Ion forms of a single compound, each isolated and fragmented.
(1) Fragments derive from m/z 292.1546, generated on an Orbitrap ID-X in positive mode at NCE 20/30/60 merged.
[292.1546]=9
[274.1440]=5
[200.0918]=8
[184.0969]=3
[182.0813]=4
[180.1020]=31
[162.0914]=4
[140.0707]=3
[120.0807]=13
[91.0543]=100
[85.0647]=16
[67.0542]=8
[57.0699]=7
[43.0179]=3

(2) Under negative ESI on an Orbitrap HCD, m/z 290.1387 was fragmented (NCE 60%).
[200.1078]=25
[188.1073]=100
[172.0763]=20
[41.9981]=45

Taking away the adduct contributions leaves 291.1473 from 292.1546 as [M+H]+; 291.1460 from 290.1387 as [M-H]-.
formula: C16H21NO4
fragments: from the [M-H]- precursor, 200.1078 C13H14NO-, 188.1073 C12H14NO-, 172.0763 C11H10NO-, 41.9981 CNO-
smiles: O=C(O)CCN(Cc1ccccc1)C(=O)C1CCOCC1
